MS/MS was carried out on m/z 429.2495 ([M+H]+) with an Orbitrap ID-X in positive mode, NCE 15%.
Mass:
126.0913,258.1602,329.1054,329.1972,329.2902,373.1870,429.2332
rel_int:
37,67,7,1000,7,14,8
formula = C23H32N4O4
precursor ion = C23H33N4O4+
fragments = 329.1972 C18H25N4O2+, 258.1602 C15H20N3O+, 126.0913 C7H12NO+
neutral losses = C5H8O2 (a Boc group, as isobutene + CO2) to 329.1972
smiles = C1C(Cc2nc(-c3ccccc3C)no2)CCCN1C(=O)C(C)NC(=O)OC(C)(C)C
